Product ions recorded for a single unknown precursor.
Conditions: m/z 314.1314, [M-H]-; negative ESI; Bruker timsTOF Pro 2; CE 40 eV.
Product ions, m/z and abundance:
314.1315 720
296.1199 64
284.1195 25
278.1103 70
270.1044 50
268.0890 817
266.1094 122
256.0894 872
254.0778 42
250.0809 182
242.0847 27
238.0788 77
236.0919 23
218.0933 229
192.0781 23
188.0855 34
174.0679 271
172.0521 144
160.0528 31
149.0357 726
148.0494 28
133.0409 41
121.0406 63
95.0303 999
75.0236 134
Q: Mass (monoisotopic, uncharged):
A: 315.1383
Q: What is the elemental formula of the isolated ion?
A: C17H17FN3O2-
Q: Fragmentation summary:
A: 268.0890 C15H11FN3O-, 256.0894 C14H11FN3O-, 95.0303 C6H4F-
Q: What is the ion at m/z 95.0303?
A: C6H4F-
Q: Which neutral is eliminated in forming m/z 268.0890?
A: C2H6O
Q: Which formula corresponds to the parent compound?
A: C17H18FN3O2
Q: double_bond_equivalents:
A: 10
Q: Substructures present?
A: amide; benzene ring; pyridine; morpholine; aryl fluoride
Q: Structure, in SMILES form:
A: Cc1nc(N2CCOCC2)ccc1NC(=O)c1cccc(F)c1
Q: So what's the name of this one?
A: 3-fluoro-N-[2-methyl-6-(morpholin-4-yl)pyridin-3-yl]benzamide
